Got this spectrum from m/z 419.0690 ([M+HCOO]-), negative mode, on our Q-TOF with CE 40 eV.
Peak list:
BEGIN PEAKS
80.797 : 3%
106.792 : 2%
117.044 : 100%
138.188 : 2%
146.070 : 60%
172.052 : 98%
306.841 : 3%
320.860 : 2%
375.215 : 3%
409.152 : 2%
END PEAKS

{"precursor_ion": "C19H17Cl2N4O3-", "fragments": "172.052 C9H6N3O-; 117.044 C7H5N2-", "formula": "C18H16Cl2N4O", "smiles": "O=C(NCc1ccn2ccnc2c1)N1CCc2cc(Cl)cc(Cl)c2C1"}
